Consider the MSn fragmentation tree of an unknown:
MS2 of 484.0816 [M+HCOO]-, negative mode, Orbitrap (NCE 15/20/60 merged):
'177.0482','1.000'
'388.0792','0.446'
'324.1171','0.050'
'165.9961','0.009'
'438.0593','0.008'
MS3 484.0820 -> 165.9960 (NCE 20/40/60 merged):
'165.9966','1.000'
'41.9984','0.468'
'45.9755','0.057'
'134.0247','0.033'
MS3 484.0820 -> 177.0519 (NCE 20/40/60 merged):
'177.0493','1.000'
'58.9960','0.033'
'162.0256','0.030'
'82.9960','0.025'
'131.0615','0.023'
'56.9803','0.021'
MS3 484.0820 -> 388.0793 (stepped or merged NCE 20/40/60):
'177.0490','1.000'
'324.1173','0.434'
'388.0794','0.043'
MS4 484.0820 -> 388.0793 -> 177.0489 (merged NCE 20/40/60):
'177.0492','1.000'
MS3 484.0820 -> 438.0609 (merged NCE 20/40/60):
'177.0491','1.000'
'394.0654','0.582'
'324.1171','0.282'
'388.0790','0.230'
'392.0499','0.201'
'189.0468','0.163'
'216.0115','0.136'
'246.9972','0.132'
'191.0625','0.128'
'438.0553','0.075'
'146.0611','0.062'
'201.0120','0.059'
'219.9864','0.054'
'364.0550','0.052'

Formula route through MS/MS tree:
C20H20F2N3O5S2- -(C2H2F2O2)-> C18H18N3O3S2- -(C9H9NO3S)-> C9H9N2S-
C20H20F2N3O5S2- -(C2H3F)-> C18H17FN3O5S2-
{"formula": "C19H19F2N3O3S2", "smiles": "Cc1nn(CCNC(=O)c2ccccc2S(=O)(=O)C(F)F)c(C)c1-c1ccsc1"}
